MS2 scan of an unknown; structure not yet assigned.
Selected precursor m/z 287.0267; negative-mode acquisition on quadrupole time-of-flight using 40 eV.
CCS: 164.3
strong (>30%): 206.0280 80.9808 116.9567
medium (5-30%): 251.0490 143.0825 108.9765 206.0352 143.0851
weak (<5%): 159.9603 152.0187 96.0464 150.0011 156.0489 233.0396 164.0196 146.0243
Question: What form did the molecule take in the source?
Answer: [M-H]-
Question: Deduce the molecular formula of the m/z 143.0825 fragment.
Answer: C6H11N2O2-
Question: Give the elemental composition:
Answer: C11H13ClN2O3S
Question: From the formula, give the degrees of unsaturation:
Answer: 6
Question: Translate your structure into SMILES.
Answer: c1cc(Cl)sc1C(=O)N1CCC(O)(C(N)=O)CC1
